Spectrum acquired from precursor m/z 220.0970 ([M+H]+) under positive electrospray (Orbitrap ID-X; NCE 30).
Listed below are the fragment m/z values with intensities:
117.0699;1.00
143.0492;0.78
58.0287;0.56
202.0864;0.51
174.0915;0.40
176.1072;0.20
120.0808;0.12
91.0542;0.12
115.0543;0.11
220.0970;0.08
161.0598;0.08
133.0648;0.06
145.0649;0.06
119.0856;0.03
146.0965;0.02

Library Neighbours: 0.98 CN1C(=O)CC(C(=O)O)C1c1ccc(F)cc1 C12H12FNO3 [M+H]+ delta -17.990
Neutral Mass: 219.0895
Candidate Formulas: C12H13NO3 (+0.8 ppm), C9H14FNO4 (-4.4 ppm), C7H14ClN5O (+4.7 ppm); 4 CHNOPSFCl formulas within 5 ppm
Formula: C12H13NO3
Precursor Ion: C12H14NO3+
Fragments: 202.0864 C12H12NO2+, 174.0915 C11H12NO+, 143.0492 C10H7O+, 117.0699 C9H9+, 58.0287 C2H4NO+
Neutral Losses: H2O (water) to 202.0864, CH2O2 (formic acid (or H2O + CO)) to 174.0915
Name: 1-methyl-5-oxo-2-phenylpyrrolidine-3-carboxylic acid
Smiles: CN1C(=O)CC(C(=O)O)C1c1ccccc1
